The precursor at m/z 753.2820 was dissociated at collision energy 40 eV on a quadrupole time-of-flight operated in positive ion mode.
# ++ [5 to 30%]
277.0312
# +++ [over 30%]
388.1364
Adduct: [2M+Na]+
Formula: C17H18F3N5O
